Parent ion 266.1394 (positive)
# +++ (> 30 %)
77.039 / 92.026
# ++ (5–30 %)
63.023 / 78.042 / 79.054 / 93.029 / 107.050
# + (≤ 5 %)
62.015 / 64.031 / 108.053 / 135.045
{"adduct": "[M+H]+", "candidate_formulas": "C11H20FNO5 (-1.6 ppm), C14H19NO4 (+2.7 ppm), C12H21F2NOS (+3.5 ppm); 13 CHNOPSFCl formulas within 10 ppm", "formula": "C14H19NO4", "diagnostic_ions": "135.045 = methylenedioxybenzyl or methoxybenzoyl; 77.039 = phenyl", "smiles": "c1c(OC)cccc1C(=O)N(C)C(C)C(=O)OCC", "instrument": "Bruker timsTOF Pro 2", "collision_energy": "60 eV", "ccs": "160.2"}
